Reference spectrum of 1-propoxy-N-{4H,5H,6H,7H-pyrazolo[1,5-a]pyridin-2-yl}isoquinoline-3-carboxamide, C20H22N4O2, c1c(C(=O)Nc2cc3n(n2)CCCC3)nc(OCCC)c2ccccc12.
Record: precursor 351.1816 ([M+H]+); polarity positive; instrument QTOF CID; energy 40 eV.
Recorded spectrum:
> mz: 89.039 height: 5
> mz: 117.034 height: 2
> mz: 144.045 height: 100 id: C9H6NO+
> mz: 162.056 height: 7
> mz: 172.040 height: 18 id: C10H6NO2+
> mz: 186.092 height: 26 id: C12H12NO+
> mz: 291.125 height: 31 id: C17H15N4O+
> mz: 309.135 height: 2 id: C17H17N4O2+
> mz: 333.172 height: 7 id: C20H21N4O+
Ion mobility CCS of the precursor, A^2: 191.4
